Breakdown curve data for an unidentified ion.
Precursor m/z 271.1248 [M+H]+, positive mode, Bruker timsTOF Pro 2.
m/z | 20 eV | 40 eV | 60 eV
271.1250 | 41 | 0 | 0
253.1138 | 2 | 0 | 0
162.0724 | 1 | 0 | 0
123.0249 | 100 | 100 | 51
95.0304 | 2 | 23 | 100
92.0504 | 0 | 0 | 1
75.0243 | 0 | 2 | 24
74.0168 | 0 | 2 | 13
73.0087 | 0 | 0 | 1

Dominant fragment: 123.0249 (C7H4FO+) at low energy, 95.0304 (C6H4F+) at high energy.
Q: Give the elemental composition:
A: C16H15FN2O
Q: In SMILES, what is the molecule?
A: O=C(c1ccccc1F)N(Cc1ccccn1)C1CC1
Q: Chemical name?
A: N-cyclopropyl-2-fluoro-N-[(pyridin-2-yl)methyl]benzamide
